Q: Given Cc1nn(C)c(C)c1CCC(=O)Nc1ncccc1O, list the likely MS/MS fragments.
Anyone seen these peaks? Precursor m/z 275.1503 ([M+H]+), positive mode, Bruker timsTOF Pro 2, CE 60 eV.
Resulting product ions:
mz,intensity
66.034,3
82.065,6
83.061,3
93.045,22
94.029,27
111.056,52
111.092,15
123.092,100
CCS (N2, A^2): 156.3
